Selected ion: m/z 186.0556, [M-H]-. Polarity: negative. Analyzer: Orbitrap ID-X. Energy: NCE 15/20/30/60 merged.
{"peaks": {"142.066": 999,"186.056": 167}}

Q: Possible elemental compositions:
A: C6H10ClN5 (+2.2 ppm), C11H9NO2 (-2.4 ppm), C6H9F4NO (+4.5 ppm)
Q: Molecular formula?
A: C11H9NO2
Q: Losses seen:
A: CO2 (carbon dioxide) to 142.066
Q: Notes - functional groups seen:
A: carboxylic acid, benzene ring, pyridine
Q: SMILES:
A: c1ccc2nc(C)c(C(=O)O)cc2c1
